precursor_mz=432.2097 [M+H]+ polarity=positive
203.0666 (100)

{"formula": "C23H27F2N3O3", "precursor_ion": "C23H28F2N3O3+", "rdbe": "11", "smiles": "N1(C(c2ccc(F)cc2)c2ccc(F)cc2)CCN(C(=O)NC(C(=O)O)C(C)C)CC1", "instrument": "Orbitrap ID-X", "collision_energy": "15% (normalized)"}
